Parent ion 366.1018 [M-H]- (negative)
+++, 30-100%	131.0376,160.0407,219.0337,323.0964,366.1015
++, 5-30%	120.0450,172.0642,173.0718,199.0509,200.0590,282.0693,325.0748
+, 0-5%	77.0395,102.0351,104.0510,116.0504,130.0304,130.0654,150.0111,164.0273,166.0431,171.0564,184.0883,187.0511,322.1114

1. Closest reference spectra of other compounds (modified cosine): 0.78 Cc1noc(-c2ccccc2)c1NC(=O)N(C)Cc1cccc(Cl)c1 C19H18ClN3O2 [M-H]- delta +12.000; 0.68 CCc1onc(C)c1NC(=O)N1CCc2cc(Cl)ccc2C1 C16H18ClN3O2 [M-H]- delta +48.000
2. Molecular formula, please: C20H18ClN3O2
3. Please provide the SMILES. C1c2cccc(Cl)c2CCN1C(=O)Nc1c(C)noc1-c1ccccc1
4. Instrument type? Bruker timsTOF Pro 2
5. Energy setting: 20/40/60 eV combined
6. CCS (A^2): 187.9
